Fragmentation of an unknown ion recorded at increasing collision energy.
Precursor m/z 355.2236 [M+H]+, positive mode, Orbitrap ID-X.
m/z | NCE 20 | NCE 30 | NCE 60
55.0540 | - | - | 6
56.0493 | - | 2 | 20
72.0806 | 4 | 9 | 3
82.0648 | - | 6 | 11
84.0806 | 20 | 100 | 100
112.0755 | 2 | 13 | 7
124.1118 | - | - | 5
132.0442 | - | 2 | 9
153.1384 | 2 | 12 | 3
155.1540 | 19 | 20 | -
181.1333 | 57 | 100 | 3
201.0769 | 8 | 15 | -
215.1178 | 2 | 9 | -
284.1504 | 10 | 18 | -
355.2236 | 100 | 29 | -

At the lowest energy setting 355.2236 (C19H27N6O+) is the base peak; at the highest, 84.0806 (C5H10N+) is.
1. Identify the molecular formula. C19H26N6O
2. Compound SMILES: O=C(Nc1cccc(Cn2cncn2)c1)N1CCCC(N2CCCC2)C1
